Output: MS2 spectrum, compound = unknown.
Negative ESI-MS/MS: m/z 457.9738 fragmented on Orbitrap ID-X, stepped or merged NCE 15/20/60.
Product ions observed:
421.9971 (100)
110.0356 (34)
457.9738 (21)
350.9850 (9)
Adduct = [M+Cl]-
Neutral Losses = ClH (hydrogen chloride) to 421.9971
Formula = C17H12Cl3N5O2
Smiles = NC(=O)c1nnn(Cc2cc(Cl)c(C(=O)c3ccc(Cl)cc3)c(Cl)c2)c1N
Name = Carboxyamidotriazole
